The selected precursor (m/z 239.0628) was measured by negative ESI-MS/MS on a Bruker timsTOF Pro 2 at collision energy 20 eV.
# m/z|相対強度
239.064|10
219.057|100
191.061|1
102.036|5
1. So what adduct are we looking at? [M-H]-
2. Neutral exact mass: 240.0699
3. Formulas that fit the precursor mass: C14H9FN2O (+0.8 ppm), C6H13FN4O3S (+3.5 ppm), C6H16N4O2S2 (-5.8 ppm), C12H14FO2P (-6.1 ppm); 19 CHNOPSFCl formulas within 10 ppm
4. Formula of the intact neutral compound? C14H9FN2O
5. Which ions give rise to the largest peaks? 219.057 C14H7N2O-
6. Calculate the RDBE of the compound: 11
7. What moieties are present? amide; nitrile; benzene ring; aryl fluoride
8. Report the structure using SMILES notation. c1ccc(F)c(NC(=O)c2cccc(C#N)c2)c1
